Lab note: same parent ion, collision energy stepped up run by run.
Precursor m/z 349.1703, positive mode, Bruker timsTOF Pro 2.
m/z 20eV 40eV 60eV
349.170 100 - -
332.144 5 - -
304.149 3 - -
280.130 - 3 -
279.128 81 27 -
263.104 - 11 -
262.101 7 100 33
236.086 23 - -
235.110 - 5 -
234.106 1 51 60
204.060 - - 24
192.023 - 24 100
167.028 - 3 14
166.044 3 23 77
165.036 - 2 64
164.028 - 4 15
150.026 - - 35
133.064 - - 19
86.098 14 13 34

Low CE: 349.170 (C17H25N4O2S+) most intense. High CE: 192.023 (C8H6N3OS+) most intense.
1. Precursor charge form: [M+H]+
2. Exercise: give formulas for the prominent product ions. 279.128 C13H19N4OS+; 262.101 C13H16N3OS+; 236.086 C11H14N3OS+; 234.106 C12H16N3S+; 204.060 C10H10N3S+; 192.023 C8H6N3OS+; 166.044 C7H8N3S+; 164.028 C7H6N3S+
3. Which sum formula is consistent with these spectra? C17H24N4O2S
4. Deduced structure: c1c(NC(=O)C(C)(N)CCC)ccc2nc(NC(=O)CCC)sc12
5. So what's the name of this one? 2-amino-N-(2-butanamido-1,3-benzothiazol-6-yl)-2-methylpentanamide
